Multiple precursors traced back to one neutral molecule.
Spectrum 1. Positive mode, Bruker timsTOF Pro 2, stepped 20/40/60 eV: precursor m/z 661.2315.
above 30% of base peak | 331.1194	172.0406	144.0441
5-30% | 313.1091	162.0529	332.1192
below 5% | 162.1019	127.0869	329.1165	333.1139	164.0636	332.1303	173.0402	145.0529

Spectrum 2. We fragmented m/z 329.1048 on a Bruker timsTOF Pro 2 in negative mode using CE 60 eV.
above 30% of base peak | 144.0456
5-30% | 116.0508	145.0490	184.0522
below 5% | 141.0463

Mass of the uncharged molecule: 330.1121 from 661.2315 as [2M+H]+, 330.1121 from 329.1048 as [M-H]-.
1. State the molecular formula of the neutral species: C19H14N4O2
2. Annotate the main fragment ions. from the [M-H]- precursor, 184.0522 C10H6N3O-, 144.0456 C9H6NO-, 116.0508 C8H6N-
3. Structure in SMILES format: O=C(Nc1cccc(-c2ccn[nH]2)c1)c1cc2ccccc2c(=O)[nH]1
